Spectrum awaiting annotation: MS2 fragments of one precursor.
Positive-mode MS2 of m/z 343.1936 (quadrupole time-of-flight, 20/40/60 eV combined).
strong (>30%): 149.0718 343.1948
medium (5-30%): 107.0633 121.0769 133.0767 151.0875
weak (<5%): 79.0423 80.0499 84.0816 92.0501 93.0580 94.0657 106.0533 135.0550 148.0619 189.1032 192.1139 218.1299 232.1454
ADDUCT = [M+H]+
PRECURSOR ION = C19H24FN4O+
FORMULA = C19H23FN4O
RDBE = 10
GROUPS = amide, aniline nitrogen, benzene ring, pyridine, piperidine, aryl fluoride
SMILES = CN(C)c1ccncc1C(=O)N1CCC(Nc2ccc(F)cc2)CC1
